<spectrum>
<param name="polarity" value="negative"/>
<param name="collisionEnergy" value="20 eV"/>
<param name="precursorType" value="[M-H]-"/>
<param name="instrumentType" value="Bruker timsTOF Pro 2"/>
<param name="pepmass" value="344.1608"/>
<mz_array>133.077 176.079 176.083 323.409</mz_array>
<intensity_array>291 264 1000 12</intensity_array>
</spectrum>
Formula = C18H23N3O4
Precursor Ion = C18H22N3O4-
Smiles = NC(=O)N1CCc2ccc(NC(=O)C3(C(=O)O)CCCCCC3)cc21
